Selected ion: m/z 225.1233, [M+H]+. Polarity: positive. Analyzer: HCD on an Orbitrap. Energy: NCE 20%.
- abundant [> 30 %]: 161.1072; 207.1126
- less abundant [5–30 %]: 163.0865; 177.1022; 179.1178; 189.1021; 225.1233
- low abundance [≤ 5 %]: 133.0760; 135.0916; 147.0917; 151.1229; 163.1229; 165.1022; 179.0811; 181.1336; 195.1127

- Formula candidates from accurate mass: C11H16N2O3 (-0.3 ppm), C9H18F2N2S (+0.7 ppm), C6H17ClN6O (+3.5 ppm)
- Assigned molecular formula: C11H16N2O3
- Assign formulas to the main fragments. 207.1126 C11H15N2O2+; 189.1021 C11H13N2O+; 179.1178 C10H15N2O+; 177.1022 C10H13N2O+; 161.1072 C10H13N2+
- Neutral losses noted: H2O (water) to 207.1126; H4O2 (two waters) to 189.1021; CH2O2 (formic acid (or H2O + CO)) to 179.1178
- Inferred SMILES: c1(C2CCOCC2)nn(CC)cc1C(=O)O
